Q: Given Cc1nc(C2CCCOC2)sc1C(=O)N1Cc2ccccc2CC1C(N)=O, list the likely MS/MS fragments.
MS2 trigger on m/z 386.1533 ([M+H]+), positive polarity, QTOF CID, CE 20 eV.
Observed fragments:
strong (>30%): 210.0593 369.1276 341.1328 386.1542
Collision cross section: 193.0
